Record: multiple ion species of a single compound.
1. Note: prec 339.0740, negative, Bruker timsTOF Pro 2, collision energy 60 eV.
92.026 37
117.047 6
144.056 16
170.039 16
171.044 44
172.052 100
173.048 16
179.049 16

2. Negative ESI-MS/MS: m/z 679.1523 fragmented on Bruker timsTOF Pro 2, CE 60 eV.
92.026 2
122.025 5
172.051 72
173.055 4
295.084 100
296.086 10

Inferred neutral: 340.0813 from 339.0740 as [M-H]-; 340.0798 from 679.1523 as [2M-H]-
{"formula": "C16H12N4O5", "fragments": "from the [M-H]- precursor, 172.052 C9H6N3O-, 144.056 C8H6N3-, 117.047 C7H5N2-", "smiles": "Cc1ccc(NC(=O)c2cc(C(=O)O)cc([N+](=O)[O-])c2)c2[nH]ncc12"}
